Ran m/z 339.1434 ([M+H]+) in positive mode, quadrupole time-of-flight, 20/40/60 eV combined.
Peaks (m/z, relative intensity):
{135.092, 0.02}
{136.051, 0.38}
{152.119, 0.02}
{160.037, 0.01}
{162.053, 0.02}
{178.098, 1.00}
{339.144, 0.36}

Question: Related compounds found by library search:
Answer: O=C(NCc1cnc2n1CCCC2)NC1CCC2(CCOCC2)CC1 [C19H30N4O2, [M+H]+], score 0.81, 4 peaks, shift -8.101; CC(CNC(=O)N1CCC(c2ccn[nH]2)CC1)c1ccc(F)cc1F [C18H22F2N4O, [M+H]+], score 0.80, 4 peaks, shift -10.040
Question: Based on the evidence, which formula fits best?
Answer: C16H17F3N4O
Question: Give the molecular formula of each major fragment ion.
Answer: 178.098 C9H12N3O+; 136.051 C6H6N3O+
Question: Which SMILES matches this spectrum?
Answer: Cn1nc2c(c1NC(=O)Cc1cccc(C(F)(F)F)n1)CCCC2
